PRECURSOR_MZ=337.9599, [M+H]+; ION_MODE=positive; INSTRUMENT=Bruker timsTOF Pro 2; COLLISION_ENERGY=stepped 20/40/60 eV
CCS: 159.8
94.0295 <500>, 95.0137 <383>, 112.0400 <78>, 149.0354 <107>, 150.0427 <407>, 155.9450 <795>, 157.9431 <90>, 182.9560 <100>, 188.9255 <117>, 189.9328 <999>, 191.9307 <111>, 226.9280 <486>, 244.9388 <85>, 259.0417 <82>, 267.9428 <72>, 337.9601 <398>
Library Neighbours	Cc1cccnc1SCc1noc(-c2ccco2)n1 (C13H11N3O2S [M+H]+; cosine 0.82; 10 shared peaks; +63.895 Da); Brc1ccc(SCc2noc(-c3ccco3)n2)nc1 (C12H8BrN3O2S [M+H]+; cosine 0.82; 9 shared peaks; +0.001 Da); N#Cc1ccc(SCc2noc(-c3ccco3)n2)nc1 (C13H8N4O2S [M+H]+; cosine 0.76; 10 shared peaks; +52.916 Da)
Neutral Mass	336.9521
Formula	C12H8BrN3O2S
Fragments	259.0417 C12H9N3O2S+; 189.9328 C5H5BrNS+; 188.9255 C5H4BrNS+; 155.9450 C5H3BrN+; 150.0427 C7H6N2O2+; 149.0354 C7H5N2O2+
Smiles	Brc1cccnc1SCc1noc(-c2ccco2)n1
